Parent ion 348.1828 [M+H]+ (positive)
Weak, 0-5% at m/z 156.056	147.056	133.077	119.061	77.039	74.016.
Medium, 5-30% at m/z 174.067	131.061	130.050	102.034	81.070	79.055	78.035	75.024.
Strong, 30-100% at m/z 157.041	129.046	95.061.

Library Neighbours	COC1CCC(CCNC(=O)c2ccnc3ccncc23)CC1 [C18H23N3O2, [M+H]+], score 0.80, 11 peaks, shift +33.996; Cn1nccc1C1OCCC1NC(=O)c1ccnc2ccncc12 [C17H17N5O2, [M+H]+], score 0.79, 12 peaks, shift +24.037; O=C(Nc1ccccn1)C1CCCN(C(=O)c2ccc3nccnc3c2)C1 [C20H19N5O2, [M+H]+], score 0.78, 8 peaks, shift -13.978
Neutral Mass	347.1746
Formula	C20H21N5O
Fragments	174.067 C9H8N3O+, 157.041 C9H5N2O+, 131.061 C8H7N2+, 129.046 C8H5N2+, 102.034 C7H4N+, 95.061 C5H7N2+, 79.055 C6H7+, 78.035 C5H4N+
Smiles	O=C(NC1CCC(Nc2ccccn2)CC1)c1cnc2cnccc2c1
Name	N-[(1r,4r)-4-[(pyridin-2-yl)amino]cyclohexyl]-1,7-naphthyridine-3-carboxamide
Instrument	Bruker timsTOF Pro 2
Collision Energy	60 eV
Ccs	192.1
